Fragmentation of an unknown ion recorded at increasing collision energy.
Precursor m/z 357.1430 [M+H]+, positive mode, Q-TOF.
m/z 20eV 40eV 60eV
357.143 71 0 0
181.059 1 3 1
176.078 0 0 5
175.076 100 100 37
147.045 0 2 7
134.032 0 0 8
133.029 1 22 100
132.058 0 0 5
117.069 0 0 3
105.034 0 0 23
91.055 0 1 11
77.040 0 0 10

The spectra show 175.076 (C11H11O2+) as the strongest signal at low energy, with 133.029 (C8H5O2+) taking its place at high energy.
Q: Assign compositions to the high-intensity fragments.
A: 175.076 C11H11O2+; 133.029 C8H5O2+; 105.034 C7H5O+
Q: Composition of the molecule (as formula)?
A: C17H19F3N2O3
Q: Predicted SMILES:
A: CC1(C)COc2c(C(=O)N3CCN(CC(F)(F)F)C(=O)C3)cccc21
